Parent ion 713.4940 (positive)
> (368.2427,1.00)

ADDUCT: [2M+Na]+
FORMULA: C19H31N5O
FRAGMENTS: 368.2427 C19H31N5NaO+
INSTRUMENT: Bruker timsTOF Pro 2
COLLISION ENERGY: 60 eV
CCS: 280.4
